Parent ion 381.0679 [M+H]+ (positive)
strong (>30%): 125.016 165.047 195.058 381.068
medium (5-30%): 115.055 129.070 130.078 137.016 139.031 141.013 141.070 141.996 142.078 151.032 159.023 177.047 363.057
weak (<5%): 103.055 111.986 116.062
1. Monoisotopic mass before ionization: 380.0598
2. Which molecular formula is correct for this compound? C17H17ClN2O4S
3. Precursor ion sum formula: C17H18ClN2O4S+
4. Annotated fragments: 195.058 C11H12ClO+; 165.047 C10H10Cl+; 151.032 C9H8Cl+; 130.078 C10H10+; 125.016 C7H6Cl+
5. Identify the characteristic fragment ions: 125.016 = chlorobenzyl
6. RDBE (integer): 10
7. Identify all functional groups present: carboxylic acid, amide, benzene ring, thiazole, aryl chloride
8. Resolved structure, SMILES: O=C(O)c1csc(CNC(=O)C2(c3cccc(Cl)c3)CCOCC2)n1
9. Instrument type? Bruker timsTOF Pro 2
10. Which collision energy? stepped 20/40/60 eV
11. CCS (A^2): 183.5
